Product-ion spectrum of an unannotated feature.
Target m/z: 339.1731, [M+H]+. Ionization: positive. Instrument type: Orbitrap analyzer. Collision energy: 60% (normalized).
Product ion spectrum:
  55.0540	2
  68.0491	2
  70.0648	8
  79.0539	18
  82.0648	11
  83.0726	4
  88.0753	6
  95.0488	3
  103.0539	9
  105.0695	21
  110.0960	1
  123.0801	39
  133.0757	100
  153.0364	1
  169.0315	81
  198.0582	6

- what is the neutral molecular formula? C17H26N2O3S
- Annotated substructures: alcohol, tertiary amine, sulfonamide, benzene ring, piperidine, pyrrolidine
- Any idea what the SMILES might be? CCc1ccc(S(=O)(=O)N2CCC(N3CCC(O)C3)CC2)cc1
